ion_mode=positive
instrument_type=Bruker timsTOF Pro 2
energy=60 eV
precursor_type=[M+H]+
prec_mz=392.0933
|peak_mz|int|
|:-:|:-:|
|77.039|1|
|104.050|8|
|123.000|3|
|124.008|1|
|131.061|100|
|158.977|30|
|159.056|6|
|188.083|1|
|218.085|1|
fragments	159.056 C9H7N2O+; 158.977 C7H5Cl2+
formula	C19H19Cl2N3O2
smiles	O=C(Cc1c[nH]c2ncccc12)N(CCCO)Cc1ccc(Cl)c(Cl)c1
